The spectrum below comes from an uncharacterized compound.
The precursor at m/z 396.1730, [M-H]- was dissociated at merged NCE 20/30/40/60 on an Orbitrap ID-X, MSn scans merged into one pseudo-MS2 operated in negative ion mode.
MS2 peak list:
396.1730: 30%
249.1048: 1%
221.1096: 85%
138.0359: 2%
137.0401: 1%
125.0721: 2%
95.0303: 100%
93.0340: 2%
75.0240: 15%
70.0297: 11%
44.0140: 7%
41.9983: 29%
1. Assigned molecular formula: C22H24FN3O3
2. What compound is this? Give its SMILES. C1CN(C(=O)C2NCCOc3ccccc32)CCC1NC(=O)c1ccc(F)cc1
